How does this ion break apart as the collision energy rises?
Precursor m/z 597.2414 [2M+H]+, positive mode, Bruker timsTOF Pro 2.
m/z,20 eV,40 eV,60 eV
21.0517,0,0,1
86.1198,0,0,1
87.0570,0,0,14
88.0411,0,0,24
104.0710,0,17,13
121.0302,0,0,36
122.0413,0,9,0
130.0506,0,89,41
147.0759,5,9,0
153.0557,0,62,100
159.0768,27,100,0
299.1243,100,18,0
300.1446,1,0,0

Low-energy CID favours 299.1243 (C13H19N2O6+), whereas high-energy CID favours 153.0557 (C8H9O3+).
Q: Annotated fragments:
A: 299.1243 C13H19N2O6+; 159.0768 C6H11N2O3+; 153.0557 C8H9O3+; 130.0506 C5H8NO3+; 121.0302 C7H5O2+; 104.0710 C4H10NO2+; 88.0411 C3H6NO2+; 87.0570 C3H7N2O+
Q: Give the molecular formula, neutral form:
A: C13H18N2O6
Q: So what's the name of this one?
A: 3-[({[4-(methoxycarbonyl)-5-methylfuran-2-yl]methyl}carbamoyl)(methyl)amino]propanoic acid
Q: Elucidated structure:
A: COC(=O)c1cc(CNC(=O)N(C)CCC(=O)O)oc1C
